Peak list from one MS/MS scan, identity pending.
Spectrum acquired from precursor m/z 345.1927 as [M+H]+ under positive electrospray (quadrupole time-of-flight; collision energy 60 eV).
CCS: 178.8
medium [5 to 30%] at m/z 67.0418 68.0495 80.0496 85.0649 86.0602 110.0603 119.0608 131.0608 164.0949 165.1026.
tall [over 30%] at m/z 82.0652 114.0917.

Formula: C18H24N4O3
Smiles: CNC(=O)C1(COC)CCCN1C(=O)CCn1cnc2ccccc21
